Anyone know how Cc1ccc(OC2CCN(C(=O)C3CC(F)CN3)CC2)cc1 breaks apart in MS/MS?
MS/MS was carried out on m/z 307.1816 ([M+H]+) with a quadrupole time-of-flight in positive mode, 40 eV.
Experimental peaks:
big peaks [> 30 %]: m/z 88.056 [C4H7FN+]
mid-size peaks [5–30 %]: m/z 68.050 [C4H6N+],84.082 [C5H10N+],192.139 [C12H18NO+]
CCS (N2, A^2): 180.2
